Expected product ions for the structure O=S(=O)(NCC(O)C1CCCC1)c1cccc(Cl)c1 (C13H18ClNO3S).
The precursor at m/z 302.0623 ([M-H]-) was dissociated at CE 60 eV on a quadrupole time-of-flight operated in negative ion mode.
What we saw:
abundant (> 30 %)	189.9739 [C6H5ClNO2S-] / 111.0007 [C6H4Cl-] / 126.0119 / 126.9953
less abundant (5–30 %)	79.9810 [H2NO2S-] / 174.9635 [C6H4ClO2S-] / 78.9738 [HNO2S-] / 126.0924 [C7H12NO-] / 90.0357 / 77.9649 [NO2S-] / 126.9999 / 64.9692 [HO2S-]
Collision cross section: 170.2
